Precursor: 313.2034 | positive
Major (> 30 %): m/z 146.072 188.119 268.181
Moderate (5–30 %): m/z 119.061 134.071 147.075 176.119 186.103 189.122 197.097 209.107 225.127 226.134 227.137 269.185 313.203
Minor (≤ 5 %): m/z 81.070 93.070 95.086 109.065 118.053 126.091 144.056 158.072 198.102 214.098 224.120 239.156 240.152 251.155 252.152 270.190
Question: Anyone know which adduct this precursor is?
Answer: [M+H]+
Question: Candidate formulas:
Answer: C18H24N4O (+3.6 ppm), C12H26F2N4O3 (-3.8 ppm), C17H28O5 (+7.8 ppm); 18 CHNOPSFCl formulas within 10 ppm
Question: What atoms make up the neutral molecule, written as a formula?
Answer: C18H24N4O
Question: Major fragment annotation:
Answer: 268.181 C17H22N3+; 226.134 C14H16N3+; 188.119 C11H14N3+; 146.072 C8H8N3+; 119.061 C7H7N2+
Question: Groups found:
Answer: amide, secondary amine, benzene ring, imidazole
Question: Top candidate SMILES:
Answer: CCCn1c(NC(=O)C2NCC23CCCC3)nc2ccccc21
Question: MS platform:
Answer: Bruker timsTOF Pro 2
Question: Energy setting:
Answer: 40 eV
Question: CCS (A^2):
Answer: 175.4
